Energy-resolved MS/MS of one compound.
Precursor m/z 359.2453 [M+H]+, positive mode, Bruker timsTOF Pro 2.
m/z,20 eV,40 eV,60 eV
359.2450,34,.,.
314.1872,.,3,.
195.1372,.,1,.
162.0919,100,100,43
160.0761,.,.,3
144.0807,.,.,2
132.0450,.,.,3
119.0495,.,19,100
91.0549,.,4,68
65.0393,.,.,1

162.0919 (C10H12NO+) is most intense at low collision energy but is overtaken by 119.0495 (C8H7O+) at high collision energy.
Fragments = 162.0919 C10H12NO+, 119.0495 C8H7O+, 91.0549 C7H7+
Formula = C20H30N4O2
Name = 3-(4-{2-[(dimethylamino)methyl]benzoyl}piperazin-1-yl)azepan-2-one
Smiles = CN(C)Cc1ccccc1C(=O)N1CCN(C2CCCCNC2=O)CC1
